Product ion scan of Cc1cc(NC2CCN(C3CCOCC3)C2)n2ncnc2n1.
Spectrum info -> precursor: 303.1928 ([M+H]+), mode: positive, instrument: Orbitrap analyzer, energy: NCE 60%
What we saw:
• 70.0650 → 1.00 (C4H8N+)
• 110.0965 → 0.65 (C7H12N+)
• 68.0496 → 0.44 (C4H6N+)
• 67.0541 → 0.44 (C5H7+)
• 55.0542 → 0.41 (C4H7+)
• 43.0179 → 0.31 (C2H3O+)
• 150.0776 → 0.27 (C6H8N5+)
• 84.0807 → 0.25 (C5H10N+)
• 57.0698 → 0.22 (C4H9+)
• 106.0654 → 0.16 (C7H8N+)
• 82.0650 → 0.15 (C5H8N+)
• 135.0666 → 0.12 (C6H7N4+)
• 174.0780 → 0.09 (C8H8N5+)
• 110.0603 → 0.08 (C6H8NO+)
• 41.0386 → 0.08 (C3H5+)
• 202.1095 → 0.06 (C10H12N5+)
• 137.0124 → 0.06
• 91.0544 → 0.05 (C7H7+)
